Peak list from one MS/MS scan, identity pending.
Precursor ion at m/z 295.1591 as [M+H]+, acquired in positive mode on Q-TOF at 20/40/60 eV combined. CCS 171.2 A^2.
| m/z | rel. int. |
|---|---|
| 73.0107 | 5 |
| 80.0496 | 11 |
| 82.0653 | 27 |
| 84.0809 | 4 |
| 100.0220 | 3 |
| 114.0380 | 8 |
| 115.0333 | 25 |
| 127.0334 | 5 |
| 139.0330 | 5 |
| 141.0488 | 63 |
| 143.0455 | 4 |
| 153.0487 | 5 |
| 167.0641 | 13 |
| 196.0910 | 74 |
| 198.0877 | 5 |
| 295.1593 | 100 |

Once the [M+H]+ adduct is accounted for, M = 295.1591 - 1.0073 = 294.1518 Da.
Formula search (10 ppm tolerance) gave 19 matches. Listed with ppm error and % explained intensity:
C14H22N4OS +1.3 ppm, 97%
C13H24ClFN2O2 +2.7 ppm, 76%
C12H24FN2O3P +3.3 ppm, 92%
C11H20F2N4O3 +5.0 ppm, 86%
C16H23ClN2O +6.6 ppm, 79%
In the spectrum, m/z 100.0220 is attributed to C4H6NS+ from C14H22N4OS, which C12H24FN2O3P cannot reproduce.
Assigned: C14H22N4OS; ppm error +1.3; rings + double bonds 6.
Top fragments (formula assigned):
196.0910 C9H14N3S+, loss of C5H9NO
167.0641 C8H11N2S+, loss of C6H12N2O
141.0488 C6H9N2S+, loss of C8H14N2O
127.0334 C5H7N2S+, loss of C9H16N2O
115.0333 C4H7N2S+, loss of C10H16N2O
82.0653 C5H8N+, loss of C9H15N3OS
80.0496 C5H6N+, loss of C9H17N3OS
Substructures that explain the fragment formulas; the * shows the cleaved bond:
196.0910 *CN1CCN(c2nc(C)cs2)CC1
167.0641 *CCN(CC*)c1nc(C)cs1
115.0333 *N(*)c1nc(C)cs1
With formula C14H22N4OS, the structure that explains the spectrum is Cc1csc(N2CCN(CC(=O)N3CCCC3)CC2)n1.
